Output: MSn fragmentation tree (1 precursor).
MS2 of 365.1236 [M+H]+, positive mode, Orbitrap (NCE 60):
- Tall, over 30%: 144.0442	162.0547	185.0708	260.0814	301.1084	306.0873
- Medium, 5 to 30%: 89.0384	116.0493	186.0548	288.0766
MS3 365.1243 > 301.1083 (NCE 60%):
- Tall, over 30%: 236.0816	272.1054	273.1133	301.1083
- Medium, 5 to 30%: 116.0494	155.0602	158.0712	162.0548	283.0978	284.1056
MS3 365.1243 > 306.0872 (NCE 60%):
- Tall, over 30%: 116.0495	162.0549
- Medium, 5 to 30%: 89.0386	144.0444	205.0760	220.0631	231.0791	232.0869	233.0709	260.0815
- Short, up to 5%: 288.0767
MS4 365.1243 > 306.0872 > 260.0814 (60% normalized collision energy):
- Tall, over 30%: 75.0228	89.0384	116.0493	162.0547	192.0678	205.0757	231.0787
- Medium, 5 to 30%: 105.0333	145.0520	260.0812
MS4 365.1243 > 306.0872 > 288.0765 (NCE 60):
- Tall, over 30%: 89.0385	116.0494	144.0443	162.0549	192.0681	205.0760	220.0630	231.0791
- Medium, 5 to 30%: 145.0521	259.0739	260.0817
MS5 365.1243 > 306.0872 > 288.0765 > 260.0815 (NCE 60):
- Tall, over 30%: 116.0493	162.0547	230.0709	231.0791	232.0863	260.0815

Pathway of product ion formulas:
C19H17N4O4+ -(CH4O3)-> C18H13N4O+
Q: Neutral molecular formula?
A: C19H16N4O4
Q: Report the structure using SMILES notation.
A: c1ccc(C(=O)O)c(Nc2cc(C)nc(Nc3cccc(C(=O)O)c3)n2)c1
